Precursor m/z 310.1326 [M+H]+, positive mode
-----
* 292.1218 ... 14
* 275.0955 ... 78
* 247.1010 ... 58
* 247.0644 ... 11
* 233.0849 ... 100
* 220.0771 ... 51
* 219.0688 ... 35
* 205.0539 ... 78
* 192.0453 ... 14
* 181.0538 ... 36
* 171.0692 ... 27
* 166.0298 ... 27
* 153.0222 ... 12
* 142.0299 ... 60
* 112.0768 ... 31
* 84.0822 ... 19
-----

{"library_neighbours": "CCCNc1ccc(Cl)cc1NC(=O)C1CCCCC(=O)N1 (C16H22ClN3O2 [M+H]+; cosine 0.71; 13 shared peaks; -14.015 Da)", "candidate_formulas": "C12H21ClFN3O3 (-0.7 ppm), C8H19F4N5OS (+2.2 ppm), C13H25ClNO3P (-2.4 ppm), C15H20ClN3O2 (+3.0 ppm), C12H24ClN3O2S (-7.9 ppm); 33 CHNOPSFCl formulas within 10 ppm", "formula": "C15H20ClN3O2", "smiles": "CCNc1ccc(Cl)cc1NC(=O)C1CCCCC(=O)N1", "instrument": "Bruker timsTOF Pro 2", "collision_energy": "40 eV", "ccs": "174.7"}
